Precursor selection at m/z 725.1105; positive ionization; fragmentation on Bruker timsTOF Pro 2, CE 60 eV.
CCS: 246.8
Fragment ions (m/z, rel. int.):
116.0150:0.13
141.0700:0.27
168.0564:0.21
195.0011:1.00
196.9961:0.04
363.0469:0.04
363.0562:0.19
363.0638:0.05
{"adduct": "[2M+H]+", "neutral_mass": "362.0507", "fragments": "141.0700 C11H9+", "formula": "C15H14N4O3S2", "groups": "amide; sulfonamide; benzene ring", "smiles": "CS(=O)(=O)Nc1nnc(NC(=O)Cc2ccc3ccccc3c2)s1", "name": "N-(5-methanesulfonamido-1,3,4-thiadiazol-2-yl)-2-(naphthalen-2-yl)acetamide"}
